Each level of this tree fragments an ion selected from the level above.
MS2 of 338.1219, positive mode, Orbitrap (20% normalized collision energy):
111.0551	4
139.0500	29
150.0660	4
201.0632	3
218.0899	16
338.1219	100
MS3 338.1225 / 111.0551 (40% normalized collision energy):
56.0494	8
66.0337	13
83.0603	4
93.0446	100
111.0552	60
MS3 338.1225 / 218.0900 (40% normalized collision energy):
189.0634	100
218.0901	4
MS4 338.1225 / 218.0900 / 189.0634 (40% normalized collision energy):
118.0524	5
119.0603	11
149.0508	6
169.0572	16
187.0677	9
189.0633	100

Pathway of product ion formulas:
C15H15F3N5O+, minus C6H4N2O gives C9H11F3N3+, minus CH3N gives C8H8F3N2+
By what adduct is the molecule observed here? [M+H]+. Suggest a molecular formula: C15H14F3N5O. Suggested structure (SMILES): Nc1cccnc1C(=O)N1CCC(c2nccc(C(F)(F)F)n2)C1.
